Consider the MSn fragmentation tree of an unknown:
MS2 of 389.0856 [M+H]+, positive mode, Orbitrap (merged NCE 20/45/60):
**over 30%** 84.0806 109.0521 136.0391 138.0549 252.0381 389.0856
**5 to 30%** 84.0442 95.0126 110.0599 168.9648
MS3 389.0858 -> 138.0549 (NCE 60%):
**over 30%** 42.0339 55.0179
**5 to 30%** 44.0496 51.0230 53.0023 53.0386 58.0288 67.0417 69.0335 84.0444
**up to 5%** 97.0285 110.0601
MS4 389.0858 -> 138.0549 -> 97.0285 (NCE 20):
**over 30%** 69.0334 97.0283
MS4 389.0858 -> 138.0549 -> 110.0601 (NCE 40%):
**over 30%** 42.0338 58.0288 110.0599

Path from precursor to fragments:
C19H22BrN2O2+ -(C12H14BrN)-> C7H8NO2+ -(C2H3N)-> C5H5O2+
C19H22BrN2O2+ -(C12H14BrN)-> C7H8NO2+ -(CO)-> C6H8NO+
- What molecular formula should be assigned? C19H21BrN2O2
- Write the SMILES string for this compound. Cn1cc(C(=O)N2CCCCC2Cc2ccccc2Br)ccc1=O
